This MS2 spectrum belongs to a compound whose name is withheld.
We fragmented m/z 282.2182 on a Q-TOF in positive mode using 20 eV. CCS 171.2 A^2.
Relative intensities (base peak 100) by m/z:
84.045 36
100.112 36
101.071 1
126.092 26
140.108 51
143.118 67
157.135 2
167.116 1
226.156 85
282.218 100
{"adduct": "[M+H]+", "formula": "C15H27N3O2", "smiles": "C=C(C)CN(CC)C(=O)NC1CC(=O)N(C(C)(C)C)C1"}
